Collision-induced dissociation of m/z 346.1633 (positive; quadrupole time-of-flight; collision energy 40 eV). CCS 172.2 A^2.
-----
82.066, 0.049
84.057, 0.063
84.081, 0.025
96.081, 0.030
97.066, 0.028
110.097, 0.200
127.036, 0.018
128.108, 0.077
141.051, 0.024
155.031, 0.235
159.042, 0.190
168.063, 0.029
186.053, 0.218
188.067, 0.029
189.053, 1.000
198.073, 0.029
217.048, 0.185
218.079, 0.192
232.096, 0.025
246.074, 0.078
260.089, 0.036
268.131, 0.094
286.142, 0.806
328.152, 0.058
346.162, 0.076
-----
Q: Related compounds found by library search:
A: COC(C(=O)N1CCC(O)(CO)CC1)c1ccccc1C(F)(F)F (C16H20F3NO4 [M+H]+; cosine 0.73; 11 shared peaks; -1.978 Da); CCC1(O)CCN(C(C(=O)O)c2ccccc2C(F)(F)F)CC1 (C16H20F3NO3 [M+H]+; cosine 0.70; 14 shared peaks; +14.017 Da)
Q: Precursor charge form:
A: [M+H]+
Q: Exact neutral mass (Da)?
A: 345.1552
Q: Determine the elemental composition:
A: C17H22F3NO3
Q: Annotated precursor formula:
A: C17H23F3NO3+
Q: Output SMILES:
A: C1CC(C(C)O)CCN1C(C(=O)OC)c1ccccc1C(F)(F)F
